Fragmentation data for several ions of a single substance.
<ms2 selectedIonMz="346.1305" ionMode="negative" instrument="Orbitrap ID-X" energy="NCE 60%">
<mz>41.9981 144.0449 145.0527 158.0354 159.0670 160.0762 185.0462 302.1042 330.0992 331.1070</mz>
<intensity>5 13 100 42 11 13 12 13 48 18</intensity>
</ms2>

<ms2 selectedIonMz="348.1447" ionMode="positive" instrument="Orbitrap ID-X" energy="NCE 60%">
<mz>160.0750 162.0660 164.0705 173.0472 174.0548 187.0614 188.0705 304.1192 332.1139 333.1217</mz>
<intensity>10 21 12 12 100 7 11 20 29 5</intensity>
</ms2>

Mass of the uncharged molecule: 347.1378 from 346.1305 as [M-H]-, 347.1374 from 348.1447 as [M+H]+.
Formula: C19H17N5O2
Fragments: from the [M-H]- precursor, 331.1070 C18H13N5O2-, 330.0992 C18H12N5O2-, 302.1042 C17H12N5O-, 160.0762 C10H10NO-, 144.0449 C9H6NO-
Smiles: CC1(C)C(=O)Nc2ccc(C(=O)Nc3ccc(-n4cnnc4)cc3)cc21
